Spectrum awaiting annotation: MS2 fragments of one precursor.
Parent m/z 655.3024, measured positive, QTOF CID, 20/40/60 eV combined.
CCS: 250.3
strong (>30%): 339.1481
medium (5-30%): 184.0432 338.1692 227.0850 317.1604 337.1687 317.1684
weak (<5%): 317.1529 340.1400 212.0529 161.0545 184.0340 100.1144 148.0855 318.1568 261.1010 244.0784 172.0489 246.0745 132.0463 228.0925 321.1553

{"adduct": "[2M+Na]+", "formula": "C13H24N4O3S", "smiles": "n1c(C(C)(C)C)n[nH]c1S(=O)(=O)C(C)C(=O)NCC(C)C"}
